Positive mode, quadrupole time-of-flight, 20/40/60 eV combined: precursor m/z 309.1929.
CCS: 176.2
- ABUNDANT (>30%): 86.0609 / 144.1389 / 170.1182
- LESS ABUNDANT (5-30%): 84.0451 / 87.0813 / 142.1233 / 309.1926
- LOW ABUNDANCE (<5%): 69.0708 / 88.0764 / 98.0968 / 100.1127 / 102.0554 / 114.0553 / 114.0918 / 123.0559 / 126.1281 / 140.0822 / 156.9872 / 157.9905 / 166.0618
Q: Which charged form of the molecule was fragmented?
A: [M+H]+
Q: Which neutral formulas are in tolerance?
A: C15H24N4O3 (+2.5 ppm), C14H29ClN2O3 (-3.4 ppm), C10H25ClN8O (+5.3 ppm); 14 CHNOPSFCl formulas within 10 ppm
Q: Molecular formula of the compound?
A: C15H24N4O3
Q: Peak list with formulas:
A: 170.1182 C9H16NO2+; 166.0618 C7H8N3O2+; 144.1389 C8H18NO+; 142.1233 C8H16NO+; 88.0764 C4H10NO+; 87.0813 C5H11O+; 86.0609 C4H8NO+; 84.0451 C4H6NO+
Q: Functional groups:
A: urea
Q: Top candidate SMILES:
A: CC(C)C1CN(C(=O)NCc2noc(C3CC3)n2)CCCO1
